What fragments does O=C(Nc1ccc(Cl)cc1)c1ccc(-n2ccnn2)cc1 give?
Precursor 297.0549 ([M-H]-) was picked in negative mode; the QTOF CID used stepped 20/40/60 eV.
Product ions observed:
{116.051, 40}  {126.012, 3} [C6H5ClN-]  {151.991, 14} [C7H3ClNO-]  {229.030, 4}  {269.049, 53}  {297.055, 100} [C15H10ClN4O-]
